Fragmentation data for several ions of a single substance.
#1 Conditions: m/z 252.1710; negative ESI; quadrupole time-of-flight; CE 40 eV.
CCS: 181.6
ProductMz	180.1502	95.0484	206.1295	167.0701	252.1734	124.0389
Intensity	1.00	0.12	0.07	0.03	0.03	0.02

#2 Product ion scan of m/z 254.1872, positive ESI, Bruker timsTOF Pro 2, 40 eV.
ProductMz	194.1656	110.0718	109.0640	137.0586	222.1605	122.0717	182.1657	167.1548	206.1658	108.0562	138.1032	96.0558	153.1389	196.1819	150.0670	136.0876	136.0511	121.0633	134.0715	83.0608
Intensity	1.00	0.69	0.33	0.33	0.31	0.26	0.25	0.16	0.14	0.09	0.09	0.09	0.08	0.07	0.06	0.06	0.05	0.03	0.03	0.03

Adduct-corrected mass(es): 253.1783 from 252.1710 as [M-H]-; 253.1799 from 254.1872 as [M+H]+.
Deduce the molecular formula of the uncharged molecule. C13H23N3O2. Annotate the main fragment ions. from the [M+H]+ precursor, 222.1605 C12H20N3O+, 194.1656 C11H20N3+, 182.1657 C10H20N3+, 122.0717 C6H8N3+, 110.0718 C5H8N3+. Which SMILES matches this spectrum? COCC(=O)Nc1cc(CC(C)C(C)(C)C)n[nH]1.
